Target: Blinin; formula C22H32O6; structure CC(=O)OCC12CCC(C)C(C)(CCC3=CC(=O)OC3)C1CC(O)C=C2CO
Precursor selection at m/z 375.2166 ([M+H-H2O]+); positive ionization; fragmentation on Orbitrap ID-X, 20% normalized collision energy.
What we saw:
95.0853:9 145.1009:17 205.1220:15 251.1794:12 269.1899:12 279.1740:10 297.1848:56 315.1952:100
